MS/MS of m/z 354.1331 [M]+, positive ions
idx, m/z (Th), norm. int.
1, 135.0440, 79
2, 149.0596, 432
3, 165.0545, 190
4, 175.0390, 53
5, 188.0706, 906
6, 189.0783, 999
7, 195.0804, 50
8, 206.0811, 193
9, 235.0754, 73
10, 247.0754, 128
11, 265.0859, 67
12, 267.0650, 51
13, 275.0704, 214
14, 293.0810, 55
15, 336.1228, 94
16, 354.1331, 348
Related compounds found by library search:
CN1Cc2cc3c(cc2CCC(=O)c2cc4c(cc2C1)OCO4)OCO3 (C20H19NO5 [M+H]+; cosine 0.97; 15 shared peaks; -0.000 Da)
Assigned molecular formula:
C20H20NO5+
Formula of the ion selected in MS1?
C20H20NO5+
Any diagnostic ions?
135.0440 = methylenedioxybenzyl or methoxybenzoyl
Any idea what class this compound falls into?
Alkaloids and derivatives / Protoberberine alkaloids and derivatives
Canonical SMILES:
C[N+]12CCc3cc4c(cc3C1(O)Cc1ccc3c(c1C2)OCO3)OCO4
Known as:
Hydroprotopine
Which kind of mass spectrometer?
Orbitrap ID-X
CE:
NCE 45
